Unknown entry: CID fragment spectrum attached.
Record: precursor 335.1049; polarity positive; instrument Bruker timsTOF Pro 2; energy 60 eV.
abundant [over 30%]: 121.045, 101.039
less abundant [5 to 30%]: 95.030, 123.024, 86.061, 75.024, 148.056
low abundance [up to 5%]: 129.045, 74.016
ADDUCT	[M+H]+
FORMULA	C16H15FN2O5
SMILES	O=C(Cc1coc(-c2ccc(F)cc2)n1)N1CCOC(C(=O)O)C1
